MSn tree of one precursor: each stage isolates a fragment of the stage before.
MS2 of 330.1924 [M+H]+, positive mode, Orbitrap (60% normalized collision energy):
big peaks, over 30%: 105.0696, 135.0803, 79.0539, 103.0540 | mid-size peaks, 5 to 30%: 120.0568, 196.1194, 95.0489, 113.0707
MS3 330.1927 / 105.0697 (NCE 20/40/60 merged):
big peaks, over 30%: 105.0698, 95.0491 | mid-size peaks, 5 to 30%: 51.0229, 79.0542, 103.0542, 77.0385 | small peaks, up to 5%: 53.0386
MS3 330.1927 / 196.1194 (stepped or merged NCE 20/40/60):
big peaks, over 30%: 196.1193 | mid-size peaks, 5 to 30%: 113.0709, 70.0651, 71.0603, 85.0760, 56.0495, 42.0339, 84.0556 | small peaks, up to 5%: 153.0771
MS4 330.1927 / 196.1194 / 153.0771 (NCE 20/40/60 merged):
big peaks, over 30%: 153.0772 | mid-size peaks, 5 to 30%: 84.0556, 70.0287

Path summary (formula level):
C17H24N5O2+, minus C9H15N5O2 gives C8H9+
C17H24N5O2+, minus C9H10O gives C8H14N5O+, minus C2H5N gives C6H9N4O+
Question: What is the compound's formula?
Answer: C17H23N5O2
Question: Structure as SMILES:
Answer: COc1cccc(C(C)N2CCN(C(=O)c3cnnn3C)CC2)c1
